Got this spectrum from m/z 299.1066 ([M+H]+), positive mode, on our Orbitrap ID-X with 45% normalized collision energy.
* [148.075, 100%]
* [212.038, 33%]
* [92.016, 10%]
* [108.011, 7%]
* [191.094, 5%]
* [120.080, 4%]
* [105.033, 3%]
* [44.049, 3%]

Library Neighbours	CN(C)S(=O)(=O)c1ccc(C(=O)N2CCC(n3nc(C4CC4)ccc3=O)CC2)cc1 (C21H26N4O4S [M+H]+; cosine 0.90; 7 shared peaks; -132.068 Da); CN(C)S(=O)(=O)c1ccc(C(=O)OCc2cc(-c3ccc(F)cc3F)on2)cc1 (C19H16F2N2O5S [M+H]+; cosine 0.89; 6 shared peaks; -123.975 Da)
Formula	C13H18N2O4S
Fragments	212.038 C9H10NO3S+; 191.094 C11H13NO2+; 148.075 C9H10NO+; 108.011 C2H6NO2S+; 92.016 C2H6NOS+
Smiles	CN(C)S(=O)(=O)c1ccc(C(=O)N2CC(CO)C2)cc1
